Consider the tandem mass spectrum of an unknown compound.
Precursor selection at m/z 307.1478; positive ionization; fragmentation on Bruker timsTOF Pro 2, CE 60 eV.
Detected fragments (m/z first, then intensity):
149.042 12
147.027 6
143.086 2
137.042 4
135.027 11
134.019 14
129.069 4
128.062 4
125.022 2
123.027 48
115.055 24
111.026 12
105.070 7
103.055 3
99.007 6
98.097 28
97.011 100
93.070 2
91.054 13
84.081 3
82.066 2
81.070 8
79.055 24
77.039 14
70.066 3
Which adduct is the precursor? [M+H]+. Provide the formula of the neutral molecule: C16H22N2O2S. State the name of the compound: N-(2-oxo-2-{2-[2-(thiophen-2-yl)ethenyl]azepan-1-yl}ethyl)acetamide. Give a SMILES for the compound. CC(=O)NCC(=O)N1CCCCCC1C=Cc1cccs1.
